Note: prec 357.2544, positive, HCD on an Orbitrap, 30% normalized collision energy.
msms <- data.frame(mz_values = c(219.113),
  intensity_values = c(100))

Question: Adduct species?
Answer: [M]+
Question: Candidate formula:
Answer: C22H33N2O2+
Question: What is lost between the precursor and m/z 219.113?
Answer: C10H18
Question: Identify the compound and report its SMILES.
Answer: CCc1n(CC(=O)OC2CC(C)CCC2C(C)C)c2ccccc2[n+]1C
